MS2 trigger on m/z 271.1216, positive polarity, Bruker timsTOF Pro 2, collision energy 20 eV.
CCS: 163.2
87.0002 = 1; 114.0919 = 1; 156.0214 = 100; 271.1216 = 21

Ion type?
[M+H]+
State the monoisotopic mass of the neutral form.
270.1135
Formula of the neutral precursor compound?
C13H19ClN2O2
Predicted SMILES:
COc1ncc(CN2CCC(O)CC2C)cc1Cl
